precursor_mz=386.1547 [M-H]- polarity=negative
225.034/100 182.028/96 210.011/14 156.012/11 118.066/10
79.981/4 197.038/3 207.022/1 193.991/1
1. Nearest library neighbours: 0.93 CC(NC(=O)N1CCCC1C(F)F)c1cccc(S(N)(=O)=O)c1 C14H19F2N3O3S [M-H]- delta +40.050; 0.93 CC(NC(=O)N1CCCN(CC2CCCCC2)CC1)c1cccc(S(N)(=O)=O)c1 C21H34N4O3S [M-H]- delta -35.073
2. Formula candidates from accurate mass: C12H27ClFN7O2S (+0.1 ppm), C20H25N3O3S (+0.8 ppm), C16H28ClF2NO5 (-1.1 ppm), C11H26ClN7O6 (-3.4 ppm), C15H23F2N7OS (-8.5 ppm); 95 CHNOPSFCl formulas within 10 ppm
3. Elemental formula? C20H25N3O3S
4. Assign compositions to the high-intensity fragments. 225.034 C9H9N2O3S-; 182.028 C8H8NO2S-; 156.012 C6H6NO2S-; 118.066 C8H8N-; 79.981 H2NO2S-
5. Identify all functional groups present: sulfonamide; urea; benzene ring; piperidine
6. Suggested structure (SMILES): CC(NC(=O)N1CCC(c2ccccc2)CC1)c1cccc(S(N)(=O)=O)c1
7. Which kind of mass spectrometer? Bruker timsTOF Pro 2
8. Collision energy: 40 eV
9. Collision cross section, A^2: 193.0
